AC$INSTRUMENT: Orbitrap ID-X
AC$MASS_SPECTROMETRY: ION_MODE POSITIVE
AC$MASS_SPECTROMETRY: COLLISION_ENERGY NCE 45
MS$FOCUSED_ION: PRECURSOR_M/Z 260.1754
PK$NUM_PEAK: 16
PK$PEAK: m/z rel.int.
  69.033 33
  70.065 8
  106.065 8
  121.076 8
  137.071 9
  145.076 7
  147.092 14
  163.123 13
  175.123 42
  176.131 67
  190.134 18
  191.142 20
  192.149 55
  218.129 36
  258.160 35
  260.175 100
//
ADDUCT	[M+H]+
FORMULA	C15H21N3O
SMILES	Cc1cc(CNC(=O)C2CC2)cc(N2CCCC2)n1
